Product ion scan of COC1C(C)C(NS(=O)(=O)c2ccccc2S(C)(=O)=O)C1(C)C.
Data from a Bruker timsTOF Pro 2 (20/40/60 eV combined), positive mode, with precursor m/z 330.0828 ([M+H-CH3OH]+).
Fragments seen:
|mass/charge|I(rel)|
|---:|---:|
|81.034|40|
|95.085|30|
|96.081|29|
|109.029|45|
|110.096|16|
|111.104|46|
|112.112|22|
|218.978|100|
Ion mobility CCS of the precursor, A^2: 162.4
